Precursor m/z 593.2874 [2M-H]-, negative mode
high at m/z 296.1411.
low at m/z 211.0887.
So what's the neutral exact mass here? 297.1477
State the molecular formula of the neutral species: C17H19N3O2
Determine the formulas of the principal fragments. 296.1411 C17H18N3O2-, 211.0887 C13H11N2O-
Substructure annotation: amide, benzene ring, pyridine
Structure, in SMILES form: CCCNC(=O)c1cccc(C(=O)Nc2ccnc(C)c2)c1
Give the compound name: N1-(2-methylpyridin-4-yl)-N3-propylbenzene-1,3-dicarboxamide
Instrument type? Bruker timsTOF Pro 2
Which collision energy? 20/40/60 eV combined
Collision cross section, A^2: 239.5
